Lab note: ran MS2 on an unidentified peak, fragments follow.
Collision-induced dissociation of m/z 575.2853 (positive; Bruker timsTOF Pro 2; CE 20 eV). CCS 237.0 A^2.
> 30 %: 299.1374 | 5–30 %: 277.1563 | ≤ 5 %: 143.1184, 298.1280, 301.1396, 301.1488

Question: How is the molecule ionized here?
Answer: [2M+Na]+
Question: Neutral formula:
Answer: C15H20N2O3
Question: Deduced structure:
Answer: Cc1ccc(O)c(C(=O)N(C)C2CCCCNC2=O)c1
